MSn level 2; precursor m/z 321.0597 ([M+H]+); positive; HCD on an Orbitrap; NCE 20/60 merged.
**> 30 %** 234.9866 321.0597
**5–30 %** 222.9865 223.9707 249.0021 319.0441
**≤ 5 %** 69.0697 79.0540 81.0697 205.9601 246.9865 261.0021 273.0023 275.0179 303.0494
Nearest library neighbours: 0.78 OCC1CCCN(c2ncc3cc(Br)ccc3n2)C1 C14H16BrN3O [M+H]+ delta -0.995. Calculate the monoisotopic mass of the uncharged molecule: 320.0524. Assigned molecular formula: C15H17BrN2O. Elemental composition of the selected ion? C15H18BrN2O+. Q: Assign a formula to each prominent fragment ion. 249.0021 C11H10BrN2+; 234.9866 C10H8BrN2+; 222.9865 C9H8BrN2+. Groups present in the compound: alcohol, benzene ring, pyridine, piperidine, aryl bromide. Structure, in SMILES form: OCC1CCN(c2ccc3ccc(Br)cc3n2)CC1.
